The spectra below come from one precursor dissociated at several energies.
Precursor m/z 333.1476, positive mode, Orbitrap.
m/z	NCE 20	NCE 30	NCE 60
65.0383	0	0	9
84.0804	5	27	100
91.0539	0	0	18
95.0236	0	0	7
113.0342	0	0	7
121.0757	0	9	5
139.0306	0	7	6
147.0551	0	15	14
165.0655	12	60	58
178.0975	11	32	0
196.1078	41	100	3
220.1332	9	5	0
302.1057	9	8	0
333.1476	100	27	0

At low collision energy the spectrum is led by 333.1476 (C17H22ClN4O+); at high energy, 84.0804 (C5H10N+) takes over.
Ion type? [M+H]+. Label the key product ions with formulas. 178.0975 C9H12N3O+; 147.0551 C8H7N2O+; 91.0539 C7H7+; 84.0804 C5H10N+. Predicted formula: C17H21ClN4O. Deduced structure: CN1CCCC1c1cc(C(=O)NCCc2ccc(Cl)cc2)n[nH]1.
